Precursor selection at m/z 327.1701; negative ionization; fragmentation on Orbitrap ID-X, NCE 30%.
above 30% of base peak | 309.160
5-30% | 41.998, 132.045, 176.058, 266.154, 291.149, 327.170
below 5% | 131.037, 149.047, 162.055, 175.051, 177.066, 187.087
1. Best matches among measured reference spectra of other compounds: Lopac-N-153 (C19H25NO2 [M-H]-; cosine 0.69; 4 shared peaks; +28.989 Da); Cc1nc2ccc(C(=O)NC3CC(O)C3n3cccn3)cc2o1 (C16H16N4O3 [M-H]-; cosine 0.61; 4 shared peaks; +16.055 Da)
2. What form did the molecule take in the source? [M-H]-
3. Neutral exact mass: 328.1787
4. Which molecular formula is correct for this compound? C19H24N2O3
5. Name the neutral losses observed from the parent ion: H2O (water) to 309.160; H4O2 (two waters) to 291.149
6. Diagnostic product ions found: 41.998 = cyanate
7. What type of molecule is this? Benzoic acids and derivatives
8. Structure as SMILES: O=C(N)c1cc(C(O)CNC(C)CCc2ccccc2)ccc1O
9. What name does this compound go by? labetalol
